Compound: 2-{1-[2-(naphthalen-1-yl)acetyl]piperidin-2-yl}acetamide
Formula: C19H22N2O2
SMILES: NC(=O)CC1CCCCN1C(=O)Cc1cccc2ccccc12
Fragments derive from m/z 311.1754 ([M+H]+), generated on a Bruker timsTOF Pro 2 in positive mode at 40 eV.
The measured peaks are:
84.081	1.00
126.092	0.06
141.070	0.45
CCS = 170.6
